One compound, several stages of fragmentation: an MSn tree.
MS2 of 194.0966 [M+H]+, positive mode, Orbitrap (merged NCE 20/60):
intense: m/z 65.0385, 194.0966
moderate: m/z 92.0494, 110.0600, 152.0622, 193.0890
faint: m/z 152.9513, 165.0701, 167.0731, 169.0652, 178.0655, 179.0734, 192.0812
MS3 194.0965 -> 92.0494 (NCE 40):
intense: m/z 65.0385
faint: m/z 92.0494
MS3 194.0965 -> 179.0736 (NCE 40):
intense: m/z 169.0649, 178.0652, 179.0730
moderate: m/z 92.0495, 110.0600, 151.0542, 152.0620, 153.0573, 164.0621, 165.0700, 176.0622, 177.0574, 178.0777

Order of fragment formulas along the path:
C14H12N+ -(C8H6)-> C6H6N+
C14H12N+ -(CH3)-> C13H9N+
{"formula": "C14H11N", "smiles": "Cc1cccc(C#Cc2ccccc2)n1", "name": "MPEP"}
